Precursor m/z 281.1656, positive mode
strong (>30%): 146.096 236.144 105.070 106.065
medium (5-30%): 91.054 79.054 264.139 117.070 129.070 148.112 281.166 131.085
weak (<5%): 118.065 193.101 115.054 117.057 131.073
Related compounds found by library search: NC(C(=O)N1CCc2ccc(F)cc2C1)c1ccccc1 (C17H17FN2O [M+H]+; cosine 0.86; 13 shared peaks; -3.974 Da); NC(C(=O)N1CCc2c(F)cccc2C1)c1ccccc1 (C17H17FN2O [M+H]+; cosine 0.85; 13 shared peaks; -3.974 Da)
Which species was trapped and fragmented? [M+H]+
Neutral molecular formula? C18H20N2O
Annotate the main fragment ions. 236.144 C17H18N+; 146.096 C10H12N+; 106.065 C7H8N+; 105.070 C8H9+; 91.054 C7H7+
Diagnostic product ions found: 91.054 = benzyl/tropylium
Output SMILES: NC(C(=O)N1CCCc2ccccc2C1)c1ccccc1
Instrument: Orbitrap ID-X
Which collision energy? merged NCE 20/30/60
